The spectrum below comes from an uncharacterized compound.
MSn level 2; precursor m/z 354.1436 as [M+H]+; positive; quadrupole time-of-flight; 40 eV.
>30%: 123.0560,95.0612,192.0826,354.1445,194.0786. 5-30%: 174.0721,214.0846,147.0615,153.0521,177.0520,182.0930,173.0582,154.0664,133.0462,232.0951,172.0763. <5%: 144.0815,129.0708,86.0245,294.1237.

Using [M+H]+, the arithmetic 354.1436 - 1.0073 gives 353.1363 Da for M.
Formula: C17H18F3N3O2, +3.4 ppm, RDBE 9 (one of 66 candidates at 10 ppm).
Interpretation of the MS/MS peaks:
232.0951 C11H13F3NO+, loss of C6H6N2O
214.0846 C11H11F3N+, loss of C6H8N2O2
182.0930 C8H12N3O2+, loss of C9H7F3
173.0582 C9H8F3+, loss of C8H11N3O2
Structural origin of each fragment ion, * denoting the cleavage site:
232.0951 *N1CC(O)CC1c1ccccc1C(F)(F)F
214.0846 *C1CC(c2ccccc2C(F)(F)F)N(*)C1
182.0930 *C(O)CN(*)C(=O)Cc1ccnn1C
173.0582 *CC(*)c1ccccc1C(F)(F)F
Hit: 1-{4-hydroxy-2-[2-(trifluoromethyl)phenyl]pyrrolidin-1-yl}-2-(1-methyl-1H-pyrazol-5-yl)ethan-1-one, C17H18F3N3O2, Cn1nccc1CC(=O)N1CC(O)CC1c1ccccc1C(F)(F)F
